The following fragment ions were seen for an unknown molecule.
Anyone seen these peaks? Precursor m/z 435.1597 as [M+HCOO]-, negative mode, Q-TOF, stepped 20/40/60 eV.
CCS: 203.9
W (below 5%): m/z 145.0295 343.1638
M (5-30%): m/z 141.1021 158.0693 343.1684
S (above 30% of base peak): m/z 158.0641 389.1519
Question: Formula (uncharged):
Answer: C20H26N2O4S
Question: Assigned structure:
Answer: CC(C)(C)NC(=O)C1CSCN1C(=O)C1CC1c1ccc2c(c1)OCCO2
